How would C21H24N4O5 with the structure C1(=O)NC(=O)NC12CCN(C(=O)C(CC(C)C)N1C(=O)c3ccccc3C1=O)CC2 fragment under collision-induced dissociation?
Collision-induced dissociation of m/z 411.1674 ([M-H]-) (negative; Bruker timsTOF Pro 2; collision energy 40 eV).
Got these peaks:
146.0249/20 = C8H4NO2-
159.0322/3
167.0695/4
168.0780/100 = C7H10N3O2-
215.0950/3
215.1191/7 = C13H15N2O-
216.1026/2 = C13H14NO2-
259.1093/8 = C14H15N2O3-
264.1361/6 = C13H18N3O3-
411.1686/75 = C21H23N4O5-
Collision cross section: 206.2
